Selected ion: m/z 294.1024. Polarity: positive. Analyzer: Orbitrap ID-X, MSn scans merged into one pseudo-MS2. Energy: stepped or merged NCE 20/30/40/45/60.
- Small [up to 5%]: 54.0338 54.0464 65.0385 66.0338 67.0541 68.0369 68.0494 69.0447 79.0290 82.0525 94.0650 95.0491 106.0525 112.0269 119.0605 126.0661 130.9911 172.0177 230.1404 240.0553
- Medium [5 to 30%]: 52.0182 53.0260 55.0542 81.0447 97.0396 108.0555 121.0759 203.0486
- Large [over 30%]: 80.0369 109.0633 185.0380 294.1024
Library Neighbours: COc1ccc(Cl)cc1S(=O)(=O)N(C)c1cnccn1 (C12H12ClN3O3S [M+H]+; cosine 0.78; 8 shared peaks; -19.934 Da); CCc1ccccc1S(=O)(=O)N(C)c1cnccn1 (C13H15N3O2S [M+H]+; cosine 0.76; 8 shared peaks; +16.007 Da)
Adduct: [M+H]+
Formula: C12H15N5O2S
Fragments: 185.0380 C7H9N2O2S+, 109.0633 C5H7N3+, 81.0447 C4H5N2+, 80.0369 C4H4N2+, 55.0542 C4H7+
Rdbe: 8
Groups: sulfonamide, pyrazole
Smiles: CN(c1cnccn1)S(=O)(=O)c1cnn(C2CCC2)c1
